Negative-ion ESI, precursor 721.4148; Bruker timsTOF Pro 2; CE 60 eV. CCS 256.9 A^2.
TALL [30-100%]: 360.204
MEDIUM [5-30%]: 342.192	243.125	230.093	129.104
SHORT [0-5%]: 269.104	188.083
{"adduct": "[2M-H]-", "neutral_mass": "361.2114", "formula": "C18H27N5O3", "smiles": "Cc1nc2c(c(C)c1CCC(=O)NCC(=O)NC(C)(C)C)c(=O)[nH]n2C"}
